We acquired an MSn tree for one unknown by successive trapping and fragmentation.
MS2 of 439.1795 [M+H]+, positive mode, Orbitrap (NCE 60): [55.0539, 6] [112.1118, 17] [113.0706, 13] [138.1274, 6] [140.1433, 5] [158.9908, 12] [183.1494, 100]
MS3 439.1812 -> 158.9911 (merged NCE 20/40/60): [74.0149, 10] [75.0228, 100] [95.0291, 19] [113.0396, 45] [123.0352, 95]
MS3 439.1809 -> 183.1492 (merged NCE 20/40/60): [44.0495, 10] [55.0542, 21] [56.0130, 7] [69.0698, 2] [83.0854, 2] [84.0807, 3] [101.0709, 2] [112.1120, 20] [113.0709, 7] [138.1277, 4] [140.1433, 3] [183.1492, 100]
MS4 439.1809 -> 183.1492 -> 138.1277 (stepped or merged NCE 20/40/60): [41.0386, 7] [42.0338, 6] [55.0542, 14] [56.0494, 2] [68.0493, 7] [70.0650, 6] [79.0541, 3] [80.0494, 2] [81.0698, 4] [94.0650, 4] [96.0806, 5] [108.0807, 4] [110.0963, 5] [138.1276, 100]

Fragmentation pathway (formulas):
C20H28FN4O4S+ -(C14H24N4O2)-> C6H4FO2S+
C20H28FN4O4S+ -(C10H9FN2O3S)-> C10H19N2O+ -(CH3NO)-> C9H16N+
FORMULA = C20H27FN4O4S
SMILES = CC1CCCN(CCCNC(=O)c2nc(CCS(=O)(=O)c3ccc(F)cc3)no2)C1
NAME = 3-[2-(4-FLUOROBENZENESULFONYL)ETHYL]-N-[3-(3-METHYLPIPERIDIN-1-YL)PROPYL]-1,2,4-OXADIAZOLE-5-CARBOXAMIDE
